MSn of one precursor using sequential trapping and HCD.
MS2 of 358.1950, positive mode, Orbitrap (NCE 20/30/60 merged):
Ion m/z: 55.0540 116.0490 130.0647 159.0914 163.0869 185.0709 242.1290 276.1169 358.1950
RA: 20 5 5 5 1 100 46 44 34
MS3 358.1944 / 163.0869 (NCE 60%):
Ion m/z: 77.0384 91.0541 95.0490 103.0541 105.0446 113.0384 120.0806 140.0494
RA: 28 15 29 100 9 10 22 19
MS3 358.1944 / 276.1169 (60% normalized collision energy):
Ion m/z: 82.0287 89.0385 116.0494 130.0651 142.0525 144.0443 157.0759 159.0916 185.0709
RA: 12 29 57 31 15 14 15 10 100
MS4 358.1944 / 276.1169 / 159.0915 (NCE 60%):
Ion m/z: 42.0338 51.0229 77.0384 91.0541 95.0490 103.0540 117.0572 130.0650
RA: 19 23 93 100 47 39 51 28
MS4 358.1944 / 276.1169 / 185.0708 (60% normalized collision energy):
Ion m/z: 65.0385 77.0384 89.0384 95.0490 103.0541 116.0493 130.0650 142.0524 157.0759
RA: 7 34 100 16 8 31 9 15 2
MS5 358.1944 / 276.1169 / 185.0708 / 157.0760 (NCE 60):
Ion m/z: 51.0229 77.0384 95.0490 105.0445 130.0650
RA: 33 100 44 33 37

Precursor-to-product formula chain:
C20H28N3OS+, minus C6H10 gives C14H18N3OS+, minus C4H7NOS gives C10H11N2+
C20H28N3OS+, minus C6H10 gives C14H18N3OS+, minus C3H9NS gives C11H9N2O+, minus CO gives C10H9N2+
Identify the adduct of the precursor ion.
[M+H]+
Elemental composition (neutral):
C20H27N3OS
Annotated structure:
C1CCC(SCCCNC(=O)c2cc(C)nn2-c2ccccc2)CC1
Putative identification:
N-[3-(CYCLOHEXYLSULFANYL)PROPYL]-3-METHYL-1-PHENYL-1H-PYRAZOLE-5-CARBOXAMIDE
